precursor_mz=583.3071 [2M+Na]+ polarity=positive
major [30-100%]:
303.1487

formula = C15H21FN2O2
instrument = Bruker timsTOF Pro 2
collision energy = 40 eV
ccs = 235.2
